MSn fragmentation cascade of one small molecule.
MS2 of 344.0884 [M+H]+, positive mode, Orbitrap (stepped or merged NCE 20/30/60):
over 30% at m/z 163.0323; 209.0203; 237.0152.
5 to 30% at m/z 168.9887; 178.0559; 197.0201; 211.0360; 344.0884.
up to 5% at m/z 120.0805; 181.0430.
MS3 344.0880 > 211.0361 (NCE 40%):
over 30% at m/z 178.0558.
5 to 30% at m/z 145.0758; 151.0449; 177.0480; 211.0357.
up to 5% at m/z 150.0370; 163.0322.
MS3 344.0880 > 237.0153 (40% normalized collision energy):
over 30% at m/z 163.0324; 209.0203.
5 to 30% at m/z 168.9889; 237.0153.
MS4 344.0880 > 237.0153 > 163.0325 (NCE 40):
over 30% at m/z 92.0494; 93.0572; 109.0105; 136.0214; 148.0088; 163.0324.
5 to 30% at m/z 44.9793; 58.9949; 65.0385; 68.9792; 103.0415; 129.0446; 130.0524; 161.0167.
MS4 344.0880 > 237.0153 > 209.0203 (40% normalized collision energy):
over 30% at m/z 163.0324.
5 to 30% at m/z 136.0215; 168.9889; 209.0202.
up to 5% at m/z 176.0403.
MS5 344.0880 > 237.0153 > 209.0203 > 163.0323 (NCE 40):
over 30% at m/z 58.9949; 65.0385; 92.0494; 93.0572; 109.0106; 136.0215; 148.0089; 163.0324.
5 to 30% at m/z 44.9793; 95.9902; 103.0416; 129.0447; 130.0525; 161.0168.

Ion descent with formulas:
C17H18N3OS2+ -(C8H7NO)-> C9H11N2S2+
C17H18N3OS2+ -(C7H9N)-> C10H9N2OS2+ -(C2H2OS)-> C8H7N2S+
C17H18N3OS2+ -(C7H9N)-> C10H9N2OS2+ -(CO)-> C9H9N2S2+ -(CH2S)-> C8H7N2S+
Composition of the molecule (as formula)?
C17H17N3OS2
Translate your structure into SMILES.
Cc1ccccc1NC(=O)CSc1ncnc2sc(C)c(C)c12
